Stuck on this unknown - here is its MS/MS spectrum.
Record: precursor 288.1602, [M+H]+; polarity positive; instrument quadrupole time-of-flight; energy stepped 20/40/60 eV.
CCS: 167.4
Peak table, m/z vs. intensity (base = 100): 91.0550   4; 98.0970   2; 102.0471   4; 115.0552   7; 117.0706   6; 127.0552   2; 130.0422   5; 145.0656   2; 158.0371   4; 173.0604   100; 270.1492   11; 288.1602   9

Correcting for [M+H]+, the parent compound comes out at 288.1602 - 1.0073 = 287.1529 Da.
Accurate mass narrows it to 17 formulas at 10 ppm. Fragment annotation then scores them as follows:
C8H23FN5O3P +2.3 ppm, 80%
C17H21NO3 +2.7 ppm, 93%
C7H19F2N7O3 +4.1 ppm, 83%
C12H22ClN5O +5.7 ppm, 85%
C10H18FN7O2 +8.1 ppm, 93%
Candidate C17H21NO3 preferred (+2.7 ppm, RDBE 8); candidates such as C10H18FN7O2 achieve the same coverage only with more heteroatom kinds.
Diagnostic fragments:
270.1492 C17H20NO2+, loss of water (H2O)
173.0604 C11H9O2+, loss of C6H13NO
158.0371 C10H6O2+, loss of C7H16NO
130.0422 C9H6O+, loss of C8H16NO2
117.0706 C9H9+, loss of C8H13NO3
115.0552 C9H7+, loss of C8H15NO3
102.0471 C8H6+, loss of C9H16NO3
Which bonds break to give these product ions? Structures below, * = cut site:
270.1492 *C1CC(CN(C)C(=O)c2c(CC)oc3ccccc23)C1
173.0604 *C(=O)c1c(CC)oc2ccccc12
158.0371 *Cc1oc2ccccc2c1C(*)=O
130.0422 *Cc1oc2ccccc2c1*
Compound: CCc1oc2ccccc2c1C(=O)N(C)CC1CC(O)C1; Formula: C17H21NO3
